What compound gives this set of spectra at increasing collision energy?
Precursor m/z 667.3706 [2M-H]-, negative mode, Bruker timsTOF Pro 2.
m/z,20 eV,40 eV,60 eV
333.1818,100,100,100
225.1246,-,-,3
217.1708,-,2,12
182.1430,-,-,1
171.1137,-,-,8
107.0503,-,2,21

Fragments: 333.1818 C18H25N2O4-, 217.1708 C14H21N2-, 107.0503 C7H7O-
Formula: C18H26N2O4
Smiles: CCC(C(=O)O)N1CCN(C(=O)C(C)Oc2ccccc2C)CC1
Name: 2-{4-[2-(2-methylphenoxy)propanoyl]piperazin-1-yl}butanoic acid
